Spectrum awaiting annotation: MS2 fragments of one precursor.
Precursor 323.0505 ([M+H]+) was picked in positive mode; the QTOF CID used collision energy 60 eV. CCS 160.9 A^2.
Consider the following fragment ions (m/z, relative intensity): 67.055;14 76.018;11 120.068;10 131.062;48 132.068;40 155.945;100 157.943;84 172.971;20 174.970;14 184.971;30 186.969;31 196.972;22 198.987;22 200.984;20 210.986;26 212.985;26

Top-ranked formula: C13H15BrN4O. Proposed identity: 4-bromo-2-[3-(3-methyl-1,2,4-oxadiazol-5-yl)piperidin-1-yl]pyridine. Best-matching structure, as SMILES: Cc1noc(C2CCCN(c3cc(Br)ccn3)C2)n1.
